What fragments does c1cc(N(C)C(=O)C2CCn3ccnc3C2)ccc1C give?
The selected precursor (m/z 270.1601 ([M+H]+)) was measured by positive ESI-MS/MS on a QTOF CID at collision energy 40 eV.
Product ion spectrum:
peak_mz | Abundance | ion
--- | --- | ---
121.0766 | 100 | C7H9N2+
122.0854 | 9 | C7H10N2+
119.0612 | 8 | C7H7N2+
106.0529 | 8 | C6H6N2+
270.1607 | 7 | C16H20N3O+
149.0720 | 6 | C8H9N2O+
107.0733 | 2 | C7H9N+
CCS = 164.7
